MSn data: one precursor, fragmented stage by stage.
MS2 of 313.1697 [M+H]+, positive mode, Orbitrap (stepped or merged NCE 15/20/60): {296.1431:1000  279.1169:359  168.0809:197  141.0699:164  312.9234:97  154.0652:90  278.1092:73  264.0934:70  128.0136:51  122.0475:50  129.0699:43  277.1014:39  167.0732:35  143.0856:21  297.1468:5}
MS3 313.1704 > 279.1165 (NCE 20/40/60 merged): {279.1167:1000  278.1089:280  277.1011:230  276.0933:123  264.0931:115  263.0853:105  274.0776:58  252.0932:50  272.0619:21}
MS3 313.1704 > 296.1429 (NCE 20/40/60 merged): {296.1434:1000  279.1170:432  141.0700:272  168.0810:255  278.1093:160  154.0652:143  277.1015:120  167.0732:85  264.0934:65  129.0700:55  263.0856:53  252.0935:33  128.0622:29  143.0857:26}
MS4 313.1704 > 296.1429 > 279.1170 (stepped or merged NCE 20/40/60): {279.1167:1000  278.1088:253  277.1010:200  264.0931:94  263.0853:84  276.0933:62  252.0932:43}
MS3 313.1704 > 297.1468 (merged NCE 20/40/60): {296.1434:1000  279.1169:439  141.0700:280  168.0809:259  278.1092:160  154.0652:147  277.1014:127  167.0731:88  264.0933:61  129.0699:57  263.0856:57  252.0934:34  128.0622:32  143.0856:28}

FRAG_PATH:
C22H21N2+ -(H6N2)-> C22H15+
C22H21N2+ -(H3N)-> C22H18N+ -(H3N)-> C22H15+
Question: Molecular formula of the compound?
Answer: C22H20N2
Question: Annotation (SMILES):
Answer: NC(c1cccc2ccccc12)C(N)c1cccc2ccccc12
